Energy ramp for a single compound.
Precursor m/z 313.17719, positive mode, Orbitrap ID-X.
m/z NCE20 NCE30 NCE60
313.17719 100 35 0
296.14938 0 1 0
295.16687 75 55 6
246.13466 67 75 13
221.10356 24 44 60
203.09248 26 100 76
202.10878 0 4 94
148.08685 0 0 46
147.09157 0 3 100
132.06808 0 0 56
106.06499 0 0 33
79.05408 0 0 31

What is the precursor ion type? [M+H]+. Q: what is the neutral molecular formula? C16H20N6O. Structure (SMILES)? C(CNC(=O)c1cc(-c2c(C)nn(C)c2C)n[nH]1)n1cccc1.
